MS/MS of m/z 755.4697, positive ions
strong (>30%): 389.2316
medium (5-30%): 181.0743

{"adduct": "[2M+Na]+", "formula": "C22H30N4O", "rdbe": "10", "name": "1-(1-cyclohexylpiperidin-4-yl)-3-[(quinolin-8-yl)methyl]urea", "smiles": "O=C(NCc1cccc2cccnc12)NC1CCN(C2CCCCC2)CC1", "instrument": "Bruker timsTOF Pro 2", "collision_energy": "stepped 20/40/60 eV", "ccs": "286.8"}
